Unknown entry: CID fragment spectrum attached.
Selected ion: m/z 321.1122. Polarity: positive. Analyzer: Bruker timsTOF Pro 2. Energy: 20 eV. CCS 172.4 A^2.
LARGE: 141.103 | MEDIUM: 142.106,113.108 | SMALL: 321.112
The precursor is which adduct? [M+H]+. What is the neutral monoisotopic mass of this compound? 320.1040. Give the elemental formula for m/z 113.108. C6H13N2+. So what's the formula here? C15H17ClN4O2. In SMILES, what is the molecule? CN1CCC(N(C)Cc2nc(-c3cccc(Cl)c3)no2)C1=O.
